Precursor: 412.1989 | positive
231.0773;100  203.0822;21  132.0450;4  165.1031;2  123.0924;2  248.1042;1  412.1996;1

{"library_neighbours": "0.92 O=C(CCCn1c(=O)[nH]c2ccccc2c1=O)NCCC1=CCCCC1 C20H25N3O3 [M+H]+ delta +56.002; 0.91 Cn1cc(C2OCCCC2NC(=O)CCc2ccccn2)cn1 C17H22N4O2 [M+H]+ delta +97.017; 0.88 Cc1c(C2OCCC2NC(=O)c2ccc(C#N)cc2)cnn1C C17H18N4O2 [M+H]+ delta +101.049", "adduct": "[M+H]+", "formula": "C21H25N5O4", "smiles": "CCn1c(=O)c2ccccc2n(CC(=O)NC2(c3noc(C)n3)CCCCC2)c1=O", "instrument": "Bruker timsTOF Pro 2", "collision_energy": "20 eV", "ccs": "194.5"}
